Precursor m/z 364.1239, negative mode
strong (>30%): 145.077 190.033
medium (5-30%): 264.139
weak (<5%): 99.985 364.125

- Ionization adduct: [M-H]-
- Possible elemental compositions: C19H19N5OS (+0.4 ppm), C8H19ClF3N9O2 (+2.6 ppm), C24H16FN3 (-4.5 ppm), C20H20N3O2P (+5.1 ppm), C13H21F2N5O3S (-5.9 ppm); 88 CHNOPSFCl formulas within 10 ppm
- Predicted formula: C19H19N5OS
- Peak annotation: 190.033 C10H8NOS-
- Total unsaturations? 13
- Proposed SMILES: Cc1cc(C)cc(-n2nnnc2SC2CCN(c3ccccc3)C2=O)c1
- MS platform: Bruker timsTOF Pro 2
- CE: 20 eV
- CCS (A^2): 178.9
